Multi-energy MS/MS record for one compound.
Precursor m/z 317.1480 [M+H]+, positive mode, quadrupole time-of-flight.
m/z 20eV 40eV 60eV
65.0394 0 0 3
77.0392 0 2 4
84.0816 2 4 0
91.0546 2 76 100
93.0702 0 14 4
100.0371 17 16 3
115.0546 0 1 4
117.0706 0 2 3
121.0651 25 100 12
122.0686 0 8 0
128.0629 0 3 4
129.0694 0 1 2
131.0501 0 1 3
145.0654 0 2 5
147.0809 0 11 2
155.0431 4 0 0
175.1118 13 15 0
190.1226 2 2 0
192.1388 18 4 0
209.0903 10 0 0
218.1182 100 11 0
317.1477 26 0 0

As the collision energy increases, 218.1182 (C13H16NO2+) gives way to 91.0546 (C7H7+) as the dominant ion.
- Formula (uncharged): C15H19F3N2O2
- Compound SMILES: c1(CC2CCCN2C(=O)NCC(F)(F)F)ccccc1OC
